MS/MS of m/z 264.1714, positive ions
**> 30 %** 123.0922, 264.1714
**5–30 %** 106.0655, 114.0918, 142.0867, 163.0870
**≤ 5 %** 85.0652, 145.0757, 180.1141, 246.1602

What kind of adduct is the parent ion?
[M+H]+
Which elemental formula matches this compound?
C14H21N3O2
Formula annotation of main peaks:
163.0870 C9H11N2O+; 142.0867 C7H12NO2+; 123.0922 C7H11N2+; 114.0918 C6H12NO+; 106.0655 C7H8N+
Structure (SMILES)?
CC(NC(=O)CNC(=O)C(C)(C)C)c1ccccn1
Instrument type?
Bruker timsTOF Pro 2
Which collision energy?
20 eV
Collision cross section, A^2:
160.4
